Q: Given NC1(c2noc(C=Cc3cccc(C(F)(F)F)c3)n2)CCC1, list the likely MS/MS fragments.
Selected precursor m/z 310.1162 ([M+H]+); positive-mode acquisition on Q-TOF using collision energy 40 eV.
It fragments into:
70.066 15 <C4H8N+>
102.047 3
151.036 47 <C9H5F2+>
171.042 100 <C9H6F3+>
178.047 4
199.037 74
